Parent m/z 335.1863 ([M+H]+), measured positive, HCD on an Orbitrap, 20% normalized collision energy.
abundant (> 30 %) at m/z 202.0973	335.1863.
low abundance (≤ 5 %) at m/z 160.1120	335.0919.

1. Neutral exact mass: 334.1794
2. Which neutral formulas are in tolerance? C10H20F2N10O (+0.2 ppm), C20H30S2 (+0.4 ppm), C12H23F5N4O (-0.5 ppm), C12H26N6O3S (+0.9 ppm), C20H22N4O (-1.0 ppm); 16 CHNOPSFCl formulas within 5 ppm
3. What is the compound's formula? C20H22N4O
4. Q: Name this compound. 7-METHYL-N-[2-(1,2,3,4-TETRAHYDROISOQUINOLIN-2-YL)ETHYL]IMIDAZO[1,2-A]PYRIDINE-2-CARBOXAMIDE
5. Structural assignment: Cc1ccn2cc(C(=O)NCCN3CCc4ccccc4C3)nc2c1
